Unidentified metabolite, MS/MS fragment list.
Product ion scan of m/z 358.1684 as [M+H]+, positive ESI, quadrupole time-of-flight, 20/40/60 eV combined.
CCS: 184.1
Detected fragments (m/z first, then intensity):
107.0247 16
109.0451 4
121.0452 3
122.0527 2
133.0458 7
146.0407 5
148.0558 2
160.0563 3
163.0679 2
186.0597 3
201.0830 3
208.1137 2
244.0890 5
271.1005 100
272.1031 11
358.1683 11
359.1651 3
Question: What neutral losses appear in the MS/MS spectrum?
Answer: C4H9NO (morpholine) to 271.1005
Question: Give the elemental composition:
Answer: C18H20FN5O2
Question: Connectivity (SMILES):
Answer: Cc1noc2ncnc(NCC(c3cccc(F)c3)N3CCOCC3)c12
Question: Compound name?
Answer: N-[2-(3-fluorophenyl)-2-(morpholin-4-yl)ethyl]-3-methyl-[1,2]oxazolo[5,4-d]pyrimidin-4-amine
